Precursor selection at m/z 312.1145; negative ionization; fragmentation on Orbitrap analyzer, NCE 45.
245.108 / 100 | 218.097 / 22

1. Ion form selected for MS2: [M-H]-
2. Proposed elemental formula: C20H15N3O
3. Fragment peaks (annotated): 245.108 C17H13N2-
4. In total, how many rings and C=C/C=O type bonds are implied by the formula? 15
5. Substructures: ketone; nitrile; benzene ring; pyrazole
6. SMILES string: N#CCC(=O)c1nn(-c2ccccc2)c2c1CCc1ccccc1-2
